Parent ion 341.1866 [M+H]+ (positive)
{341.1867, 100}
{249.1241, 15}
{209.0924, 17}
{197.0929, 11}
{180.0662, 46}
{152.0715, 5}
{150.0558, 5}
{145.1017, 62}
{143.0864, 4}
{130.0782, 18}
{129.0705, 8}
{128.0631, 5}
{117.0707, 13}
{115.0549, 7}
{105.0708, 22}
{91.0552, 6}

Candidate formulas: C20H24N2O3 (+1.9 ppm), C17H28ClF3O (+3.7 ppm), C14H26F2N2O5 (-4.9 ppm), C12H29ClN6OS (-5.5 ppm); 41 CHNOPSFCl formulas within 10 ppm
Molecular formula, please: C20H24N2O3
Class-specific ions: 91.0552 = benzyl/tropylium
How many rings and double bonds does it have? 10
Report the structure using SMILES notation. Cc1ccccc1C1CCCN1C(=O)c1coc(C2CCOCC2)n1
Instrument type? Bruker timsTOF Pro 2
Collision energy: stepped 20/40/60 eV
CCS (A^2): 185.5
